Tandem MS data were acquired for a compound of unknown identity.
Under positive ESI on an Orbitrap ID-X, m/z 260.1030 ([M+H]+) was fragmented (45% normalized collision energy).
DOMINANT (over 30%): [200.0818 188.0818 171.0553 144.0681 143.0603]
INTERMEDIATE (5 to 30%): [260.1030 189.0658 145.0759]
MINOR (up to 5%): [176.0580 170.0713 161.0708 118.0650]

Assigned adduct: [M+H]+. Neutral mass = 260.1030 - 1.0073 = 259.0957 Da.
Tolerance 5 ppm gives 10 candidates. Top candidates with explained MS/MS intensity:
C13H13N3O3 +0.1 ppm, 100%
C11H15F2N3S +1.0 ppm, 16%
C8H14ClN7O +3.4 ppm, 53%
C7H14N7O2P +4.1 ppm, 99%
Final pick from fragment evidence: C13H13N3O3, at +0.1 ppm, RDBE 9.
Fragment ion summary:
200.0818 C11H10N3O+, loss of acetic acid (C2H4O2)
188.0818 C10H10N3O+, loss of C3H4O2
171.0553 C10H7N2O+, loss of C3H7NO2
170.0713 C10H8N3+, loss of C3H6O3
145.0759 C9H9N2+, loss of C4H5NO3
144.0681 C9H8N2+, loss of C4H6NO3
143.0603 C9H7N2+, loss of C4H7NO3
The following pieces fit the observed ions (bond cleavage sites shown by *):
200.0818 *CNC(=O)c1cccc(-n2ccnc2)c1
188.0818 *NC(=O)c1cccc(-n2ccnc2)c1
171.0553 *C(=O)c1cccc(-n2ccnc2)c1
145.0759 *c1cccc(-n2ccnc2)c1
Solution: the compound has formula C13H13N3O3 and SMILES O=C(O)CCNC(=O)c1cccc(-n2ccnc2)c1.
